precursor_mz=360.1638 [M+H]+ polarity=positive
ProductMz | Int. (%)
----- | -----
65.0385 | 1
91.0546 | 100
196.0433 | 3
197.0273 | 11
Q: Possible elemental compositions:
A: C10H26FN7O2S2 (-2.3 ppm), C20H25NO3S (+2.8 ppm), C19H28Cl2FN (-4.9 ppm), C15H26ClN5OS (+5.2 ppm); 61 CHNOPSFCl formulas within 10 ppm
Q: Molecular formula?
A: C20H25NO3S
Q: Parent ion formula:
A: C20H26NO3S+
Q: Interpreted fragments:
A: 197.0273 C9H9O3S+, 196.0433 C9H10NO2S+, 91.0546 C7H7+
Q: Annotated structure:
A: CCC(C)N(Cc1ccccc1)C(=O)c1ccc(C)c(S(C)(=O)=O)c1
Q: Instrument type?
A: Bruker timsTOF Pro 2
Q: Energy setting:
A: 40 eV
Q: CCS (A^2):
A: 186.9
